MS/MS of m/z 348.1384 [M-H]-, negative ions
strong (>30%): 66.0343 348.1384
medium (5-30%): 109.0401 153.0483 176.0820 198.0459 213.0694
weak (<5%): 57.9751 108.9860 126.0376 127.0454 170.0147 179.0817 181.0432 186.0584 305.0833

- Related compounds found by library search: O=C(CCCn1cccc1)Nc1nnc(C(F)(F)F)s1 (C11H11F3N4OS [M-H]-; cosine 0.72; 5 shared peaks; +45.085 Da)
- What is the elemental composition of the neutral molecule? C17H23N3O3S
- Degree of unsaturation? 8
- 2D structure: COC(=O)c1nc(NC(=O)CCCn2cccc2)sc1CC(C)C
- Instrument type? Orbitrap ID-X
- Which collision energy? stepped or merged NCE 20/45/60
